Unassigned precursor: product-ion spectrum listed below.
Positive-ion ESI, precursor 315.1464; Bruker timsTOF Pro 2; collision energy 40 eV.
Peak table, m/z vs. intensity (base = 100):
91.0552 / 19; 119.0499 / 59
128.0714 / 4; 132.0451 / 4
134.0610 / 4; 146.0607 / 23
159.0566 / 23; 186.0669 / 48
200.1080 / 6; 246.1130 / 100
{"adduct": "[M+H]+", "neutral_mass": "314.1379", "precursor_ion": "C16H19N4O3+", "fragments": "246.1130 C14H16NO3+; 200.1080 C13H14NO+; 186.0669 C10H8N3O+; 146.0607 C9H8NO+; 132.0451 C8H6NO+; 128.0714 C6H10NO2+; 119.0499 C8H7O+; 91.0552 C7H7+", "diagnostic_ions": "91.0552 = benzyl/tropylium", "formula": "C16H18N4O3", "rdbe": "10", "groups": "carboxylic acid, amide, benzene ring, piperidine", "smiles": "O=C(O)C1CCCN(C(=O)c2ccccc2Cn2cncn2)C1"}
